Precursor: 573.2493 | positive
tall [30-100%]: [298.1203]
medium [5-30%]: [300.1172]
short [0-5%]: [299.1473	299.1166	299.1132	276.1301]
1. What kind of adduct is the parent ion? [2M+Na]+
2. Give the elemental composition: C11H21N3O3S
3. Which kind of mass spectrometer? Bruker timsTOF Pro 2
4. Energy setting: 40 eV
5. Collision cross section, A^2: 224.2
